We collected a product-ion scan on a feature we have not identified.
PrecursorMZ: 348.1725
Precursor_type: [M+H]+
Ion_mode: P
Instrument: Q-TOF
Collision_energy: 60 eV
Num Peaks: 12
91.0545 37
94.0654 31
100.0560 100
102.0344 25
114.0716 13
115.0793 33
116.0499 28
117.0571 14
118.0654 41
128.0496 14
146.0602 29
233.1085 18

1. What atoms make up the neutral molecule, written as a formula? C18H22FN3O3
2. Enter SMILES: N1(C(=O)C2CC(F)CN2CCOc2cccc(C#N)c2)CCOCC1
